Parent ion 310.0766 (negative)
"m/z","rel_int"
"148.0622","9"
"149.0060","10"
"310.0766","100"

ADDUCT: [M-H]-
FORMULA: C15H13N5OS
FRAGMENTS: 149.0060 C8H5OS-; 148.0622 C6H6N5-
SMILES: c1(-c2csc(CNc3ncnc4c3cnn4C)c2)ccoc1
INSTRUMENT: Orbitrap ID-X
COLLISION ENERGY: 20% (normalized)
